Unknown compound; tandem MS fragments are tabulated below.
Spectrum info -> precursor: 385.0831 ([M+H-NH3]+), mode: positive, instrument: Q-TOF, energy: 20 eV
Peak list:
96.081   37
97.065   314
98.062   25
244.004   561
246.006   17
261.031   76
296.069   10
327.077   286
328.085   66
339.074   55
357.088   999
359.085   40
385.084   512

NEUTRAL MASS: 401.1021
PRECURSOR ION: C17H16F3N2O3S+
FRAGMENTS: 357.088 C16H16F3N2O2S+; 327.077 C15H14F3N2OS+; 261.031 C10H8F3N2OS+; 244.004 C10H5F3NOS+; 97.065 C6H9O+; 96.081 C6H10N+
NEUTRAL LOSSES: CO (carbon monoxide) to 357.088
FORMULA: C17H18F3N3O3S
RDBE: 9
GROUPS: amide, pyridine, thiophene, trifluoromethyl
SMILES: Cc1c(C(=O)NCC2(C(N)=O)CCOCC2)sc2nc(C(F)(F)F)ccc12
